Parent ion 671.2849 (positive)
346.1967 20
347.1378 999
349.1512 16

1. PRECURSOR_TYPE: [2M+Na]+
2. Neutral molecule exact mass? 324.1474
3. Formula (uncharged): C19H20N2O3
4. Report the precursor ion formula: C38H40N4NaO6+
5. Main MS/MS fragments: 347.1378 C19H20N2NaO3+
6. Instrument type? Bruker timsTOF Pro 2
7. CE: stepped 20/40/60 eV
8. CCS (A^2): 241.8
